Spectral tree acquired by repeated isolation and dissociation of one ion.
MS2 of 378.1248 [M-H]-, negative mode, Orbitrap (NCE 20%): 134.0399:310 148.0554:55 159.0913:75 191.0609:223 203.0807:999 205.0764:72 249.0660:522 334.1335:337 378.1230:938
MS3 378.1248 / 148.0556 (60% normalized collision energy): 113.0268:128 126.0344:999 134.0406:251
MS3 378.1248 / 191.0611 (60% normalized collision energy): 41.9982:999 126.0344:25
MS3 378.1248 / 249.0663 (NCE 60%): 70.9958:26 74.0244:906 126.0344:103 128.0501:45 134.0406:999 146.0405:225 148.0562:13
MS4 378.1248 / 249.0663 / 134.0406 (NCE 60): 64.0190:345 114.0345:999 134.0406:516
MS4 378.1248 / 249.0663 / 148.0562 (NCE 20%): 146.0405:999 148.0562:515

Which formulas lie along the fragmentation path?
C21H17FN3O3-, minus C8H10FNO3 gives C13H7N2-
1. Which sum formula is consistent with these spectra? C21H18FN3O3
2. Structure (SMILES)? O=C(Cn1ccc2ccc(F)cc21)NC(Cc1c[nH]c2ccccc12)C(=O)O
